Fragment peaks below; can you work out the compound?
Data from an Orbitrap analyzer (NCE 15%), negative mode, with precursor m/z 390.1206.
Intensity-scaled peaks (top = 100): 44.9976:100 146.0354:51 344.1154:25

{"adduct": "[M+HCOO]-", "neutral_mass": "345.1226", "precursor_ion": "C20H16N5O4-", "fragments": "344.1154 C19H14N5O2-, 146.0354 C7H4N3O-", "neutral_losses": "CH2O2 (formic acid from the adduct) to 344.1154", "formula": "C19H15N5O2", "rdbe": "15", "groups": "amide; benzene ring; pyridine", "smiles": "O=C(NCCn1nnc2ccccc2c1=O)c1ccc2ncccc2c1"}
